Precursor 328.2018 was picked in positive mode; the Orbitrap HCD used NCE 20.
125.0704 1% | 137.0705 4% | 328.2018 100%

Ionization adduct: [M+H]+
Formula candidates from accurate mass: C19H25N3O2 (-0.5 ppm), C9H23F2N9O2 (+0.8 ppm), C16H26FN3O3 (-4.0 ppm); 13 CHNOPSFCl formulas within 5 ppm
MolecularFormula: C19H25N3O2
Top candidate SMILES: CC(C)c1ccc(CCC(=O)NCc2cnc3n2CCOC3)cc1
